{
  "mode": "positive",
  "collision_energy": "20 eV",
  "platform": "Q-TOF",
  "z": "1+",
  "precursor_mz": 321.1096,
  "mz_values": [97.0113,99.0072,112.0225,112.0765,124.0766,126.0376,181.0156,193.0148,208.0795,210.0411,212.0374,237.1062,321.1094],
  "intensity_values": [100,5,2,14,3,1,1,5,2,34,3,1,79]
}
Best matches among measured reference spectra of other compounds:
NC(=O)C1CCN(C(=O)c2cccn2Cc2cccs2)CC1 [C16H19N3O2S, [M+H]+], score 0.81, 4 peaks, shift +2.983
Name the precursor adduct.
[M+H]+
What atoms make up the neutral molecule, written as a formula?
C16H20N2OS2
Formula, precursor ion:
C16H21N2OS2+
Deduced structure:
NC1CCC(C(=O)N(Cc2cccs2)Cc2cccs2)C1
Identify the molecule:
3-amino-N,N-bis[(thiophen-2-yl)methyl]cyclopentane-1-carboxamide
